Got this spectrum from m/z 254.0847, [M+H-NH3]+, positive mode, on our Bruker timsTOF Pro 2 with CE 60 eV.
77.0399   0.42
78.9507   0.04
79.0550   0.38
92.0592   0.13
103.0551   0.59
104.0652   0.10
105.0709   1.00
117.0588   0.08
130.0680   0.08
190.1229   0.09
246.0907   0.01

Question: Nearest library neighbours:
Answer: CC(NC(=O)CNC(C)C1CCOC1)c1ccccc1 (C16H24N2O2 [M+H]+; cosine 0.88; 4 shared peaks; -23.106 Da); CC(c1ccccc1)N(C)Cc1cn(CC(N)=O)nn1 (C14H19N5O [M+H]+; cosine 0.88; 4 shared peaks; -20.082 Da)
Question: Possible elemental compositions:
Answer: C12H18N2O3S (+0.6 ppm), C10H20F2N2S2 (+1.4 ppm), C8H17F2N4O2P (-6.5 ppm), C10H17F3N2OS (+9.6 ppm); 29 CHNOPSFCl formulas within 10 ppm
Question: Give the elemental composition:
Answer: C12H18N2O3S
Question: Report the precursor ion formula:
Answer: C12H16NO3S+
Question: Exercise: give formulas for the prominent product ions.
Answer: 105.0709 C8H9+; 103.0551 C8H7+; 79.0550 C6H7+; 77.0399 C6H5+
Question: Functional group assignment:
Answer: primary amine, sulfonamide, benzene ring, morpholine
Question: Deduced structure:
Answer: C(c1ccccc1CN)S(=O)(=O)N1CCOCC1
